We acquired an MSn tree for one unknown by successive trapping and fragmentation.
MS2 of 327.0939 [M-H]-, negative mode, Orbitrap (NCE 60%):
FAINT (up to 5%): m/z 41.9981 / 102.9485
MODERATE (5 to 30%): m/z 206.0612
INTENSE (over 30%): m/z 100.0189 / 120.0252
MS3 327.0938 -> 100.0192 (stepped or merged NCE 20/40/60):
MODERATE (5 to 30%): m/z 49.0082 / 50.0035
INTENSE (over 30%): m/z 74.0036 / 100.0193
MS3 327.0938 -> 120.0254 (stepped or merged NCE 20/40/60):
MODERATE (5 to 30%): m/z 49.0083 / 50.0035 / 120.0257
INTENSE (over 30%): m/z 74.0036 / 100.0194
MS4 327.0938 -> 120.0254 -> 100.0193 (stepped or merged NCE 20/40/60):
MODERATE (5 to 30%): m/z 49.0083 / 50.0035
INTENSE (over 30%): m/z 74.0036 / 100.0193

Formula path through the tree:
C21H12FN2O- -(C14H10FNO)-> C7H2N-
C21H12FN2O- -(C14H9NO)-> C7H3FN- -(FH)-> C7H2N-
- Best-fit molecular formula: C21H13FN2O
- 2D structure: N#Cc1ccc(C(=O)Nc2ccc3c(c2)Cc2ccccc2-3)c(F)c1
